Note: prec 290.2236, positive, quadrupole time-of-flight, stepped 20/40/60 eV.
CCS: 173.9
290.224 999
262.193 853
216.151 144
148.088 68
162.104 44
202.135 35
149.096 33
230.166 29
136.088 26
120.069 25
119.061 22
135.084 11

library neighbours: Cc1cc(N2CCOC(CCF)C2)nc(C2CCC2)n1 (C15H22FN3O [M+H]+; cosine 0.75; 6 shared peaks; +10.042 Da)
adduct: [M+H]+
candidate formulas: C15H32NO2P (-2.6 ppm), C17H27N3O (+3.2 ppm), C10H24FN9 (+8.5 ppm), C14H31N3OS (-8.5 ppm); 6 CHNOPSFCl formulas within 10 ppm
formula: C17H27N3O
neutral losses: C2H4 (ethylene) to 262.193
name: [1-(2-cyclobutyl-6-methylpyrimidin-4-yl)-3-ethylpiperidin-3-yl]methanol
smiles: C1CCN(c2cc(C)nc(C3CCC3)n2)CC1(CC)CO
